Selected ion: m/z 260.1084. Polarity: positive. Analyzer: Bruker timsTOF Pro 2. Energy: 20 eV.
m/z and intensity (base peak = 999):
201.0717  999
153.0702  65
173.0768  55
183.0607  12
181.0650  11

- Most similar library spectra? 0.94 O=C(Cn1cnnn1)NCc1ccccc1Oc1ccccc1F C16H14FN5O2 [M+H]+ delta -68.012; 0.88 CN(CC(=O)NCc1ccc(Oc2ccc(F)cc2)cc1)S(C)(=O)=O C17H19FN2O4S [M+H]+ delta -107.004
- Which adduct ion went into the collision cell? [M+H]+
- Which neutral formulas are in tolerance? C6H16F2N5O2P (+0.6 ppm), C15H14FNO2 (+1.0 ppm), C8H14FN7S (-1.6 ppm), C10H15ClFN5 (+4.3 ppm), C10H17N3O3S (+8.0 ppm); 18 CHNOPSFCl formulas within 10 ppm
- Chemical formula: C15H14FNO2
- Main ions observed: 201.0717 C13H10FO+; 173.0768 C12H10F+; 153.0702 C12H9+
- Suggested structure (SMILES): CC(=O)NCc1ccccc1Oc1ccccc1F
